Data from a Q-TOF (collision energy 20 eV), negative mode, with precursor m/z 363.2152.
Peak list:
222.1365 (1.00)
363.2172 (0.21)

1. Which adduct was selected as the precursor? [M-H]-
2. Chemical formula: C17H28N6O3
3. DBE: 7
4. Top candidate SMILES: CN(Cc1cc(=O)[nH]c(N)n1)C1CCN(C(=O)NCC2CCCCO2)C1
